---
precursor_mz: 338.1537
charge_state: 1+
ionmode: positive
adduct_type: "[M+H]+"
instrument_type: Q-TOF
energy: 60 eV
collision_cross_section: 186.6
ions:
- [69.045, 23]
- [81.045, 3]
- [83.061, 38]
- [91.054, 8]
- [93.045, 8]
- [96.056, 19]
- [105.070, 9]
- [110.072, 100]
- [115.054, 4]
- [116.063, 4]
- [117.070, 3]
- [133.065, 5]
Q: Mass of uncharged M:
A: 337.1460
Q: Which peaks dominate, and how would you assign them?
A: 117.070 C9H9+, 110.072 C5H8N3+, 105.070 C8H9+, 96.056 C4H6N3+, 93.045 C5H5N2+, 91.054 C7H7+, 83.061 C4H7N2+, 69.045 C3H5N2+
Q: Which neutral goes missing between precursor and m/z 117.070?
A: C7H15N3O3S
Q: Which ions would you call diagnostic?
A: 91.054 = benzyl/tropylium
Q: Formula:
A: C16H23N3O3S
Q: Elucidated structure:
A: COc1cc(C)c(S(=O)(=O)N(C)c2cnn(C)c2)cc1C(C)C
